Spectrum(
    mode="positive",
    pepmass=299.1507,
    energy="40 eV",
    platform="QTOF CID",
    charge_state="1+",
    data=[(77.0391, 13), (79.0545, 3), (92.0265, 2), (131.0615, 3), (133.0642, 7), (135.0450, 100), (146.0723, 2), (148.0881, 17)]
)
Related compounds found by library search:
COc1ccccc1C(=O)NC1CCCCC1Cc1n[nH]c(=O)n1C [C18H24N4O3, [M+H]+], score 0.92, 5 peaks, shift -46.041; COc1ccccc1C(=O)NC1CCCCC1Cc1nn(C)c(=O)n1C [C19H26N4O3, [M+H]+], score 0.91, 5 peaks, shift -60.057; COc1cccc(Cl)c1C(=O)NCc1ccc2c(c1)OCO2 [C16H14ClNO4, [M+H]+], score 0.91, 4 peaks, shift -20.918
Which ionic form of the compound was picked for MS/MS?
[M+H]+
Predicted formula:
C16H18N4O2
Fragment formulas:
148.0881 C8H10N3+, 135.0450 C8H7O2+, 77.0391 C6H5+
Tentative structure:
COc1ccccc1C(=O)N1CCCC1c1ccc(N)nn1
